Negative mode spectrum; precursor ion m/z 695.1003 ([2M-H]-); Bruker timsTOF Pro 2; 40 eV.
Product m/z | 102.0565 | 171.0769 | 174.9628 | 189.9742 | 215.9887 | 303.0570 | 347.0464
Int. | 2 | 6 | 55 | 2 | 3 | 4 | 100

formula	C13H17ClN2O5S
groups	carboxylic acid; amide; sulfonamide; benzene ring; aryl chloride
name	2-[2-(4-chlorobenzenesulfonamido)propanamido]butanoic acid
smiles	CCC(NC(=O)C(C)NS(=O)(=O)c1ccc(Cl)cc1)C(=O)O
